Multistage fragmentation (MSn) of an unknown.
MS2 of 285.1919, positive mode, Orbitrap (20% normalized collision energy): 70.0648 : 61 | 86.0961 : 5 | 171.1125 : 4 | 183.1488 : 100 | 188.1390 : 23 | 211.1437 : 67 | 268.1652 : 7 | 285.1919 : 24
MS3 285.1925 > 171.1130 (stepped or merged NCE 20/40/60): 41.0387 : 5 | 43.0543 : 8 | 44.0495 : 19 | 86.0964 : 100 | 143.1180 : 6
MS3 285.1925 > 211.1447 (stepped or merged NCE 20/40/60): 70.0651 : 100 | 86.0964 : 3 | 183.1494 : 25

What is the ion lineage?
C13H25N4O3+ -(C5H10N2O)-> C8H15N2O2+
C13H25N4O3+ -(C2H6N2O)-> C11H19N2O2+
Which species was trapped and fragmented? [M+H]+
What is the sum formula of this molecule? C13H24N4O3
What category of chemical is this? Amino acids, peptides, and analogues
Compound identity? Melanostatin
What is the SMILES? CC(C)CC(NC(=O)C1CCCN1)C(=O)NCC(N)=O
